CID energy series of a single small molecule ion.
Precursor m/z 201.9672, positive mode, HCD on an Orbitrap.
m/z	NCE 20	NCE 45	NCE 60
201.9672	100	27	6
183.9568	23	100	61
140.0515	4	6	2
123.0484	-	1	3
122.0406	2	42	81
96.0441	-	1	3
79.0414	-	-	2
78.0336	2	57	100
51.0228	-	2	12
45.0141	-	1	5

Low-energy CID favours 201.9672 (C5H6BBrNO2+), whereas high-energy CID favours 78.0336 (C5H4N+).
adduct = [M+H]+
fragments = 183.9568 C5H4BBrNO+, 122.0406 C5H5BNO2+, 78.0336 C5H4N+
formula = C5H5BBrNO2
class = Pyridines and derivatives / Halopyridines
smiles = B(O)(O)c1ccc(Br)nc1
